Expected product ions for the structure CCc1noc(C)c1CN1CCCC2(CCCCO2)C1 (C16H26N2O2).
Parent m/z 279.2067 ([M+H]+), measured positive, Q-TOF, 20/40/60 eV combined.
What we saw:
- tall (above 30% of base peak): 96.045 [C5H6NO+], 156.139 [C9H18NO+], 279.207 [C16H27N2O2+]
- medium (5-30%): 124.076 [C7H10NO+]
- short (below 5%): 96.081 [C6H10N+], 110.097 [C7H12N+], 138.128 [C9H16N+], 154.123 [C9H16NO+]
